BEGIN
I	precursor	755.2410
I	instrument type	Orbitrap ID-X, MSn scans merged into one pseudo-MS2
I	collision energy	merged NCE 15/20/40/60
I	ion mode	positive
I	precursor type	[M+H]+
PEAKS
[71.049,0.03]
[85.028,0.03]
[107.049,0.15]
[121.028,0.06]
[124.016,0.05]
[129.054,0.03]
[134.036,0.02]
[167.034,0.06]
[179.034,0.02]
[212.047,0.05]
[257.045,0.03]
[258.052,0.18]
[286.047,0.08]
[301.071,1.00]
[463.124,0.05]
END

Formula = C34H42O19
Fragments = 301.071 C16H13O6+, 286.047 C15H10O6+, 258.052 C14H10O5+, 167.034 C8H7O4+, 121.028 C7H5O2+
Np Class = Shikimates and Phenylpropanoids; Flavonoids
Smiles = COc1cc(O)c2c(=O)c(OC3OC(COC4OC(C)C(O)C(O)C4O)C(O)C(O)C3OC3OC(C)C(O)C(O)C3O)c(-c3ccc(O)cc3)oc2c1
Name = Oxytroflavoside G
